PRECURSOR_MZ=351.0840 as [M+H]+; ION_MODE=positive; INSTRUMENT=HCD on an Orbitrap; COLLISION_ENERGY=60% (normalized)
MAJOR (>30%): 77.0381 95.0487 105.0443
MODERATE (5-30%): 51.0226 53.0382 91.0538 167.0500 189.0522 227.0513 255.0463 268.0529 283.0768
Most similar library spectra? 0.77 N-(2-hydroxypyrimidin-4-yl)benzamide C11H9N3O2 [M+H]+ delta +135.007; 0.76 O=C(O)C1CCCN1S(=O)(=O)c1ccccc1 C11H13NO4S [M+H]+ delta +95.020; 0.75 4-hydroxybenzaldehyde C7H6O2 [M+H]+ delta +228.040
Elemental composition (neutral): C18H13F3O4
Key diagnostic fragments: 77.0381 = phenyl
Name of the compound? 7-methoxy-5-methyl-3-phenoxy-2-(trifluoromethyl)-4H-chromen-4-one
Top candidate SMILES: COc1cc(C)c2c(=O)c(Oc3ccccc3)c(C(F)(F)F)oc2c1
